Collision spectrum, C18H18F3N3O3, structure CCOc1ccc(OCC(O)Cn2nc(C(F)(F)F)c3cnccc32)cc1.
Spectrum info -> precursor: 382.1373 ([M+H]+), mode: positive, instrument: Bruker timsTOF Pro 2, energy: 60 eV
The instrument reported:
strong (>30%): 200.044 [C8H5F3N3+]
medium (5-30%): 104.038 105.046 132.056 140.032 168.038 181.046 188.044 [C7H5F3N3+] 228.075 [C10H9F3N3+]
weak (<5%): 110.037 131.049 [C9H7O+] 150.047 151.055 160.038
CCS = 190.2
